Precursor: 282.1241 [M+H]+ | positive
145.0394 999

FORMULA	C16H15N3O2
SMILES	COc1cc(C)ccc1NC(=O)c1cnn2ccccc12
INSTRUMENT	Orbitrap ID-X
COLLISION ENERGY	20% (normalized)
